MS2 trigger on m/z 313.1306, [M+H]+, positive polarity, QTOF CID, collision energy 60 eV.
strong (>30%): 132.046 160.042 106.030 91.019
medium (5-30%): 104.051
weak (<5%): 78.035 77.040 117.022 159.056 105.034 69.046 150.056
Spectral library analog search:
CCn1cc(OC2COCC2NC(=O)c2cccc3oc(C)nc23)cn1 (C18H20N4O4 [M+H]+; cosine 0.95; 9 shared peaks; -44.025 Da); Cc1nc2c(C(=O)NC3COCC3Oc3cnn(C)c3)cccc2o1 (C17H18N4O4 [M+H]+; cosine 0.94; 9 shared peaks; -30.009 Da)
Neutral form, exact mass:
312.1222
So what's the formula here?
C16H16N4O3
Deduced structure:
Cc1nc2c(C(=O)NC3CC(O)C3n3cccn3)cccc2o1
